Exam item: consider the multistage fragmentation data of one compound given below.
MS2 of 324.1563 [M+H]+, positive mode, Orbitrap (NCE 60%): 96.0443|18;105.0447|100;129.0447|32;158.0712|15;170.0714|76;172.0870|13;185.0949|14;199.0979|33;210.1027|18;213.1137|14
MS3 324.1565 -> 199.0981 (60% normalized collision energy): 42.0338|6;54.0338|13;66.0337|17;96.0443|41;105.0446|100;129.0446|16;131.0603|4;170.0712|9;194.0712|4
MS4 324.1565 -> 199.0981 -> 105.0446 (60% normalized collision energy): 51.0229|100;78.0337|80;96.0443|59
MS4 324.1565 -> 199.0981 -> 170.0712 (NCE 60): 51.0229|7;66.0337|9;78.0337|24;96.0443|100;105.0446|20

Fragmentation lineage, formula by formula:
C16H18N7O+ -(C5H7N3O)-> C11H11N4+ -(C5H6N2)-> C6H5N2+
C16H18N7O+ -(C5H7N3O)-> C11H11N4+ -(CH3N)-> C10H8N3+
FORMULA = C16H17N7O
SMILES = Cc1cc(N2CC(O)(c3cnnn3C)C2)nc(-c2ccccn2)n1
